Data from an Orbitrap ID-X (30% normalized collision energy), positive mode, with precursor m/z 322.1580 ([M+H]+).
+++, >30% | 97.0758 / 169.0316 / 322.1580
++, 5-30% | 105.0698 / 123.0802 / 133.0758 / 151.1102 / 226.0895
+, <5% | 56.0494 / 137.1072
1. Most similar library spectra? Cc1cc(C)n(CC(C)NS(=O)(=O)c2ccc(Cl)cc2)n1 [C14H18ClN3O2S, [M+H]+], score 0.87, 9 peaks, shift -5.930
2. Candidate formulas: C16H23N3O2S (-1.2 ppm), C18H24ClNO2 (+3.6 ppm), C8H22ClF2N7O2 (+4.9 ppm); 16 CHNOPSFCl formulas within 5 ppm
3. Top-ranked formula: C16H23N3O2S
4. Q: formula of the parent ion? C16H24N3O2S+
5. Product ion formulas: 226.0895 C11H16NO2S+, 169.0316 C8H9O2S+, 133.0758 C8H9N2+, 105.0698 C8H9+, 97.0758 C5H9N2+
6. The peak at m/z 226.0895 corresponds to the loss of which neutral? C5H8N2
7. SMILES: Cc1cc(C)nn1C(C)CNS(=O)(=O)c1ccc(C)c(C)c1
